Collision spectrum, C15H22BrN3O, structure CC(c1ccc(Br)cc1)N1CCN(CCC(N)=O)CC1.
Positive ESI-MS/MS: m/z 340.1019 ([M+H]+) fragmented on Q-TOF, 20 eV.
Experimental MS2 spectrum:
97.077: 5 [C5H9N2+]
99.092: 58 [C5H11N2+]
156.114: 5 [C7H14N3O+]
158.130: 100 [C7H16N3O+]
182.981: 46 [C8H8Br+]
281.065: 23 [C13H18BrN2+]
340.102: 80 [C15H23BrN3O+]
Collision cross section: 178.1
